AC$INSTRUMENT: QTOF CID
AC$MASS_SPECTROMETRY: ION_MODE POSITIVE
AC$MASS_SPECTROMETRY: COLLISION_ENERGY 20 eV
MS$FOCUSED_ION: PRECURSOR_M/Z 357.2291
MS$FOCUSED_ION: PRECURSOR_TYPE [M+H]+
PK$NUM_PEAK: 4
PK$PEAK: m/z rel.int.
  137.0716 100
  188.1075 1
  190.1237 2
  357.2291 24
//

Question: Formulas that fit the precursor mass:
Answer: C12H30ClFN8O (+0.9 ppm), C15H31F3N4S (-0.9 ppm), C20H28N4O2 (+1.7 ppm), C19H33ClN2O2 (-3.5 ppm); 36 CHNOPSFCl formulas within 10 ppm
Question: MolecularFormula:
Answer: C20H28N4O2
Question: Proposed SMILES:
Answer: Cc1nn(C)c(C)c1C(=O)N(C)CC1OCCN(C)C1c1ccccc1
Question: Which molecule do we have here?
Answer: N,1,3,5-tetramethyl-N-{[(2S,3S)-4-methyl-3-phenylmorpholin-2-yl]methyl}-1H-pyrazole-4-carboxamide
